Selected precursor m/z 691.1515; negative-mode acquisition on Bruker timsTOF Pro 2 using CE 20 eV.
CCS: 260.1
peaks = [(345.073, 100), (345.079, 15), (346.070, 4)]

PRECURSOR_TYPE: [2M-H]-. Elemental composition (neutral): C14H16F2N2O4S. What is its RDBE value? 7.
